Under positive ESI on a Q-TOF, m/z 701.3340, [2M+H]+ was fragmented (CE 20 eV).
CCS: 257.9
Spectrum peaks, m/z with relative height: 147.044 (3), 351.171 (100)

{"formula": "C21H22N2O3", "fragments": "351.171 C21H23N2O3+", "rdbe": "12", "groups": "amide; benzene ring", "smiles": "CNC(=O)c1ccc(CN(C(=O)c2ccc3c(c2)COC3)C2CC2)cc1", "name": "N-cyclopropyl-N-{[4-(methylcarbamoyl)phenyl]methyl}-1,3-dihydro-2-benzofuran-5-carboxamide"}
